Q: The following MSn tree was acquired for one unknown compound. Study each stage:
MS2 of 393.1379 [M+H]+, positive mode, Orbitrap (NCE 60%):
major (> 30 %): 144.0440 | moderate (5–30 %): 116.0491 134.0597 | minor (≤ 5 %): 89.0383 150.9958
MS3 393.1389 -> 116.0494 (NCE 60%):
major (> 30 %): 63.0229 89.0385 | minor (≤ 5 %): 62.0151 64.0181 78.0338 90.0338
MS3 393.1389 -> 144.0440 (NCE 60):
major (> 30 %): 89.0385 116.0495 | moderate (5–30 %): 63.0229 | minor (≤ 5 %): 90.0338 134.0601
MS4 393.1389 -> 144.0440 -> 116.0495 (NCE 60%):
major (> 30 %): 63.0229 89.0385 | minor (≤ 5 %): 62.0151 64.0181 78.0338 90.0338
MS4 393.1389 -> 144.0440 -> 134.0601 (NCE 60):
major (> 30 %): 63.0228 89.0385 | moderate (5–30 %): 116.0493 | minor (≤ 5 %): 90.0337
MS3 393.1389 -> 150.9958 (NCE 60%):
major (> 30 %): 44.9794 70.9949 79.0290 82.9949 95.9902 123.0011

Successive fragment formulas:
C21H21N4O2S+ -(C13H15N3O2S)-> C8H6N+
C21H21N4O2S+ -(C12H15N3OS)-> C9H6NO+ -(CO)-> C8H6N+
C21H21N4O2S+ -(C15H18N2O)-> C6H3N2OS+
1. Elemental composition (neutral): C21H20N4O2S
2. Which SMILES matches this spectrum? O=C(c1cc2ccccn2c1)N1CCCC(Cc2nc(-c3ccsc3)no2)C1
